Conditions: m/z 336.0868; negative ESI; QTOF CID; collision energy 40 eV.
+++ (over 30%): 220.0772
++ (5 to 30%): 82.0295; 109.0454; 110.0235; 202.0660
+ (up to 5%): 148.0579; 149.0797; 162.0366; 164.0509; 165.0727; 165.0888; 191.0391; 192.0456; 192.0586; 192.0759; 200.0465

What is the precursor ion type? [M+HCOO]-
What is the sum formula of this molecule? C13H13F4NO2
What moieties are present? amide, alcohol, benzene ring, pyrrolidine, trifluoromethyl, aryl fluoride
Best-matching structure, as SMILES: C(=O)(c1cc(F)ccc1C)N1CCC(O)(C(F)(F)F)C1
